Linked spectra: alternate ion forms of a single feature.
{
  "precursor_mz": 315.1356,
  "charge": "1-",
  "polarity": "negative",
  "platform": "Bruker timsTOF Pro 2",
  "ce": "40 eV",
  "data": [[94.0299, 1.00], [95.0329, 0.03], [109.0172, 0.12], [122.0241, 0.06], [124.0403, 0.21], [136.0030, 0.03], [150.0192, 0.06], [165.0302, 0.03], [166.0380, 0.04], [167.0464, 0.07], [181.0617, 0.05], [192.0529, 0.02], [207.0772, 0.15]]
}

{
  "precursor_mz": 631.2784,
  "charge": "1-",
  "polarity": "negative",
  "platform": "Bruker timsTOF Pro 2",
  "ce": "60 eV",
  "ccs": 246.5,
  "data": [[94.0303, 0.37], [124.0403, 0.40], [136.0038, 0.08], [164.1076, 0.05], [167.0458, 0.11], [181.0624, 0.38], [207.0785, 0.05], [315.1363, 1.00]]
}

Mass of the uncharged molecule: 316.1429 from 315.1356 as [M-H]-; 316.1428 from 631.2784 as [2M-H]-.
1. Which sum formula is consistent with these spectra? C17H20N2O4
2. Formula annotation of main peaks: from the [2M-H]- precursor, 315.1363 C17H19N2O4-; 181.0624 C8H9N2O3-; 167.0458 C7H7N2O3-; 124.0403 C6H6NO2-; 94.0303 C5H4NO-
3. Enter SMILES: COc1cc(=O)[nH]cc1C(=O)N(C)C(C)Cc1ccc(O)cc1
